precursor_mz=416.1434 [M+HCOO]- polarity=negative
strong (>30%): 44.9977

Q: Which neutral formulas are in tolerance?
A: C14H24ClF6NO (+0.4 ppm), C17H20F3N3O3 (-1.3 ppm), C18H24F2NO3P (-2.7 ppm), C13H30N3O3PS2 (-3.8 ppm), C14H30ClN3O2S2 (-4.3 ppm); 44 CHNOPSFCl formulas within 5 ppm
Q: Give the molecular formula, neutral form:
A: C17H20F3N3O3
Q: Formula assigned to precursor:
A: C18H21F3N3O5-
Q: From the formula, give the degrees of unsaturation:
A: 8
Q: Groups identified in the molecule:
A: amide, tertiary amine, benzene ring, piperazine, trifluoromethyl
Q: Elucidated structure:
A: NC(=O)CN1CCN(C(=O)C2CC2c2ccc(OC(F)(F)F)cc2)CC1
Q: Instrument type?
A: Orbitrap ID-X
Q: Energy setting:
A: 15% (normalized)
